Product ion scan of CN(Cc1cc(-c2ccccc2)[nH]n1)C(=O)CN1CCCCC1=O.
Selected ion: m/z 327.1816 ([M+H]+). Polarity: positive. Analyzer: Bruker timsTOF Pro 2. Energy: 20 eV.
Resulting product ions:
84.081,24 [C5H10N+]
112.076,262 [C6H10NO+]
140.071,1000 [C7H10NO2+]
157.076,36 [C10H9N2+]
188.119,299 [C11H14N3+]
327.181,26 [C18H23N4O2+]
CCS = 179.2
